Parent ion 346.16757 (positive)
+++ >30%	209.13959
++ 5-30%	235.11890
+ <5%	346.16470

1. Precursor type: [M+H]+
2. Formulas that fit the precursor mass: C17H20FN5O2 (+0.6 ppm), C10H28N5O4PS (+1.0 ppm), C14H24ClF4N3 (+2.3 ppm), C12H20F5N5O (+4.3 ppm); 23 CHNOPSFCl formulas within 5 ppm
3. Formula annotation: C17H20FN5O2
4. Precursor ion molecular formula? C17H21FN5O2+
5. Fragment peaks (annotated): 235.11890 C11H15N4O2+, 209.13959 C10H17N4O+
6. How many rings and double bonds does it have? 10
7. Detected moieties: urea, benzene ring, morpholine, pyrimidine, aryl fluoride
8. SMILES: Cc1cc(N2CCOCC2)nc(CNC(=O)Nc2ccccc2F)n1
9. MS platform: Orbitrap ID-X
10. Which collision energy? 30% (normalized)
